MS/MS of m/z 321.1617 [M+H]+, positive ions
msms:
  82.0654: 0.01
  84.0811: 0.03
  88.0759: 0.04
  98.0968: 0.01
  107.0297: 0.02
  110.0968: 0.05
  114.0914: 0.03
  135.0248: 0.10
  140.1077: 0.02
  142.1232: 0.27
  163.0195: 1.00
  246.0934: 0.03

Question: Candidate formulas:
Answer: C17H21FN2O3 (+2.5 ppm), C17H21F5 (-6.0 ppm), C10H24N8S2 (-6.6 ppm), C17H24ClF3 (+8.0 ppm); 34 CHNOPSFCl formulas within 10 ppm
Question: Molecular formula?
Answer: C17H21FN2O3
Question: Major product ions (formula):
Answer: 163.0195 C9H4FO2+; 142.1232 C8H16NO+; 135.0248 C8H4FO+
Question: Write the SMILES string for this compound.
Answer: COCCN1CCC(NC(=O)c2ccc(F)c3occc23)CC1
Question: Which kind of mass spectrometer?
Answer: Bruker timsTOF Pro 2
Question: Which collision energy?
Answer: 40 eV
Question: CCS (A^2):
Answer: 174.4
